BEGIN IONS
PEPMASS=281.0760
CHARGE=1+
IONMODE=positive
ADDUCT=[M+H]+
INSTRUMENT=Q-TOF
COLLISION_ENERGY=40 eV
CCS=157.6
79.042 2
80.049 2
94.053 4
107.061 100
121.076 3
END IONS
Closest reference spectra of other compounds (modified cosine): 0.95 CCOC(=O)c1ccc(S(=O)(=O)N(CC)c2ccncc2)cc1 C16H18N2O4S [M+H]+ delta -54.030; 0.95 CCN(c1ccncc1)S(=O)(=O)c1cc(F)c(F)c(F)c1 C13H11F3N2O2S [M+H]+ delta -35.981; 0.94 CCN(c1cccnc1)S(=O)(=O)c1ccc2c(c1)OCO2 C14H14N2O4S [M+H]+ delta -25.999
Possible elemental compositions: C13H13FN2O2S (+2.0 ppm), C8H14ClFN6S (+5.0 ppm), C10H12ClF3N4 (-5.5 ppm), C13H8N6O2 (-7.7 ppm); 43 CHNOPSFCl formulas within 10 ppm
Assigned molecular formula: C13H13FN2O2S
Product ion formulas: 121.076 C7H9N2+, 107.061 C6H7N2+, 94.053 C5H6N2+
SMILES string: CCN(c1ccncc1)S(=O)(=O)c1ccccc1F
